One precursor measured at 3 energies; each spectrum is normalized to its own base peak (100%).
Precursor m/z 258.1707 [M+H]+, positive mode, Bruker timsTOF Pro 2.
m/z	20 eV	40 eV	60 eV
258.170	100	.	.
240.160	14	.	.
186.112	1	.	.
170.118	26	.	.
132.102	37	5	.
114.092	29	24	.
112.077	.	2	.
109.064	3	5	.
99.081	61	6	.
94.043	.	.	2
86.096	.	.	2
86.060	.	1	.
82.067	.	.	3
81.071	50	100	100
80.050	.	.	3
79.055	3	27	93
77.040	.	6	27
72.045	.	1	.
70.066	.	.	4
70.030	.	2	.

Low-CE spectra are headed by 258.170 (C13H24NO4+); high-CE spectra are headed by 81.071 (C6H9+).
Question: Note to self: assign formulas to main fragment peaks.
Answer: 240.160 C13H22NO3+, 170.118 C9H16NO2+, 132.102 C6H14NO2+, 114.092 C6H12NO+, 99.081 C6H11O+, 81.071 C6H9+, 79.055 C6H7+, 77.040 C6H5+
Question: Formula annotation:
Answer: C13H23NO4
Question: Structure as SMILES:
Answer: CCC1CCC(C(=O)N2CCOC(C(C)O)C2)O1
